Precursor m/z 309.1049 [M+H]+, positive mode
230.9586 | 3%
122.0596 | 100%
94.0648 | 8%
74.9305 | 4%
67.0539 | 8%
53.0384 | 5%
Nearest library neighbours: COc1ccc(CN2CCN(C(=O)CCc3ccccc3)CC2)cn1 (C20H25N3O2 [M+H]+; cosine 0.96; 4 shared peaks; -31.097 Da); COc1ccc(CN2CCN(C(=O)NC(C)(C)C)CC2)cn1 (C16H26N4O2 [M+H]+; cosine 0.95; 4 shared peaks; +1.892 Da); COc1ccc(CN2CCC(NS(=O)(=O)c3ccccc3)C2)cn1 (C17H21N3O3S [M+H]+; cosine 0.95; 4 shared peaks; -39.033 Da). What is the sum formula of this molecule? C15H14F2N2O3. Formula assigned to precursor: C15H15F2N2O3+. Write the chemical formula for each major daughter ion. 122.0596 C7H8NO+; 94.0648 C6H8N+. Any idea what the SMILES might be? C(NC(=O)c1cc(C)[nH]c1C)(C(=O)O)c1cc(F)ccc1F. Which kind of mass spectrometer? Orbitrap ID-X. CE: merged NCE 15/20/60.
